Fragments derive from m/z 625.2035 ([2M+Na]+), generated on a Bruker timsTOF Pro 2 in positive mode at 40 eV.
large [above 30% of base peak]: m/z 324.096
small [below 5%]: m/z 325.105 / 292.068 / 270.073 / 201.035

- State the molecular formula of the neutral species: C15H15N3O4
- What's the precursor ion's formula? C30H30N6NaO8+
- Double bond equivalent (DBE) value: 10
- SMILES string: C1CCc2onc(C(=O)Nc3cccnc3C(=O)OC)c2C1
